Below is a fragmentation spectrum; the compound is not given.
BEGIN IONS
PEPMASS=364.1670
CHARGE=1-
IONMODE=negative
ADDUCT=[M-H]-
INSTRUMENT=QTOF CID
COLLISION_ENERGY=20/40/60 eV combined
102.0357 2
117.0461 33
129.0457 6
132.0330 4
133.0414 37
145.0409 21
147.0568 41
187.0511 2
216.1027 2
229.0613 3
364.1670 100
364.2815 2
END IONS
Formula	C21H23N3O3
Groups	amide; lactam; benzene ring
Name	N-methyl-N-[(2-methylphenyl)methyl]-4-oxo-4-(3-oxo-1,2,3,4-tetrahydroquinoxalin-1-yl)butanamide
Smiles	Cc1ccccc1CN(C)C(=O)CCC(=O)N1CC(=O)Nc2ccccc21
